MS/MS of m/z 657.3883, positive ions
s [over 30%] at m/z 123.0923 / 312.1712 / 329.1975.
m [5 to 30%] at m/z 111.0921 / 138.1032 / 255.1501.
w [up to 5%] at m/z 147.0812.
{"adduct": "[2M+H]+", "formula": "C18H24N4O2", "precursor_ion": "C36H49N8O4+", "smiles": "COc1cccc2c1CCC2(N)C(=O)NCc1c(C)nn(C)c1C", "instrument": "Bruker timsTOF Pro 2", "collision_energy": "40 eV", "ccs": "251.6"}
